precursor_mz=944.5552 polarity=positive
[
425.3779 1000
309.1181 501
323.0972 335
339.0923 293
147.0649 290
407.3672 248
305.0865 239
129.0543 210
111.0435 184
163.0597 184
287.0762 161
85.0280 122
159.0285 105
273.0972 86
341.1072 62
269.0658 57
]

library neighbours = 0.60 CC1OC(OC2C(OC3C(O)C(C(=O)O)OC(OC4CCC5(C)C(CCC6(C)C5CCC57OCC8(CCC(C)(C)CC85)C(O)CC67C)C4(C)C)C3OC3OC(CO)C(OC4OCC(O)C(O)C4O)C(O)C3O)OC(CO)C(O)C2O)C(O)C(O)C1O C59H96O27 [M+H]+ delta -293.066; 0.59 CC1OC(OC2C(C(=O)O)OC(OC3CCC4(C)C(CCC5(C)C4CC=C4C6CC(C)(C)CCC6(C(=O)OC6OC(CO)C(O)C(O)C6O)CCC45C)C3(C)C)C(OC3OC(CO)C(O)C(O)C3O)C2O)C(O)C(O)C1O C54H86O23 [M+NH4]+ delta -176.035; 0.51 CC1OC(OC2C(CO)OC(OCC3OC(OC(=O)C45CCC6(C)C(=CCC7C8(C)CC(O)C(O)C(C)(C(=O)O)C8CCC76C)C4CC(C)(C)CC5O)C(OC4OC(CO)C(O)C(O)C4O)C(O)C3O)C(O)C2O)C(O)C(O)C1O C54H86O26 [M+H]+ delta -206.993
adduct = [M+NH4]+
formula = C48H78O17
precursor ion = C48H82NO17+
fragments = 425.3779 C30H49O+; 323.0972 C12H19O10+; 309.1181 C12H21O9+
class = Terpene glycosides
np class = Terpenoids; Triterpenoids
smiles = CC1OC(OC2C(OC3C(OC4CCC5(C)C(CCC6(C)C5CC=C5C7CC(C)(C)CC(O)C7(C)CCC56C)C4(C)C)OC(C(=O)O)C(O)C3O)OC(CO)C(O)C2O)C(O)C(O)C1O
main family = Fabaceae
instrument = Orbitrap ID-X
collision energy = NCE 15%
